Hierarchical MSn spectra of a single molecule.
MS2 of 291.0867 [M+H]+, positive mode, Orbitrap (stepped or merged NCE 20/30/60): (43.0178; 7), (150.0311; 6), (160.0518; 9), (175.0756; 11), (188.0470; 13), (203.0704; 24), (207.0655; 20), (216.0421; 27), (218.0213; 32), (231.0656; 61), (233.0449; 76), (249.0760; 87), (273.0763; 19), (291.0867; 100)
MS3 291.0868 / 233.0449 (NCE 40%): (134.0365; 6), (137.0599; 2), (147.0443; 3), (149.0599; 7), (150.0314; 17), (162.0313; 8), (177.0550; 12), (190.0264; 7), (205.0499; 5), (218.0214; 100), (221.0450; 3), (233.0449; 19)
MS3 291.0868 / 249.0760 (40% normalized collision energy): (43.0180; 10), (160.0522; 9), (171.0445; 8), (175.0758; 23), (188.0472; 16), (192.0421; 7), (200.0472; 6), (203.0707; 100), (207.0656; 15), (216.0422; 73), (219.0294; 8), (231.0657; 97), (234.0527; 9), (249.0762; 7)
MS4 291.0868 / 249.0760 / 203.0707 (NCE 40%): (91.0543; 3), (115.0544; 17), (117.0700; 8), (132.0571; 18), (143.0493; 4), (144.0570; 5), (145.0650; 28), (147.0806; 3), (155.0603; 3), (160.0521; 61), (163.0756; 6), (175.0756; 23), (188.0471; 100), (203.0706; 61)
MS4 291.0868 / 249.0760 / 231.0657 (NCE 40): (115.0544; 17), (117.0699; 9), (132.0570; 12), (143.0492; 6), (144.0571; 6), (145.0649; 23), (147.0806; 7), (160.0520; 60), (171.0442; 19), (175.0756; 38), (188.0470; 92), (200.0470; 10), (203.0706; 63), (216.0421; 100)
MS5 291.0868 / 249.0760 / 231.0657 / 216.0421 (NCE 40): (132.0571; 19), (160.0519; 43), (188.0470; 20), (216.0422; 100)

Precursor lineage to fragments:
C15H15O6+, minus C3H6O gives C12H9O5+
C15H15O6+, minus C2H2O gives C13H13O5+, minus CH2O2 gives C12H11O3+
C15H15O6+, minus C2H2O gives C13H13O5+, minus H2O gives C13H11O4+, minus CH3 gives C12H8O4+
formula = C15H14O6
class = Naphthopyrans / Naphthopyranones
smiles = COc1cc(O)cc2cc3c(c(O)c12)C(=O)CC(C)(O)O3
name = O8-Demethylfonsecin B
